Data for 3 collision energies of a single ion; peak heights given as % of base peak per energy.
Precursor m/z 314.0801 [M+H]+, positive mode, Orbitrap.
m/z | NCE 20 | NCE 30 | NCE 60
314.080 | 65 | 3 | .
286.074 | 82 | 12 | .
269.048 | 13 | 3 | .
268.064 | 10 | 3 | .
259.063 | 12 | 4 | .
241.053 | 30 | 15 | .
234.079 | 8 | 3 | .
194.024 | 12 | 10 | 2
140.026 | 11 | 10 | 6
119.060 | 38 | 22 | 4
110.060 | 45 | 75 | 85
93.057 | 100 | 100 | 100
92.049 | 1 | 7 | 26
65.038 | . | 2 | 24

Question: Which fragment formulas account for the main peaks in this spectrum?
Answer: 119.060 C7H7N2+, 93.057 C6H7N+, 92.049 C6H6N+
Question: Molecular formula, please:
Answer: C15H12ClN5O
Question: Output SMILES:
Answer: O=C(NCc1ccccn1)c1cn(-c2cccc(Cl)c2)nn1
Question: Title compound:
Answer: 1-(3-chlorophenyl)-N-(pyridin-2-ylmethyl)-1H-1,2,3-triazole-4-carboxamide
